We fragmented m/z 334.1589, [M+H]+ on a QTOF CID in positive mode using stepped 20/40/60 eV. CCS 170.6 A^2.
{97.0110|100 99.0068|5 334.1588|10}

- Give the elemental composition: C17H23N3O2S
- Write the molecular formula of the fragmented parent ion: C17H24N3O2S+
- Product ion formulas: 97.0110 C5H5S+
- Give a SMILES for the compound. c1(CN2CCCN(C(=O)Cc3c(C)noc3C)CC2)cccs1
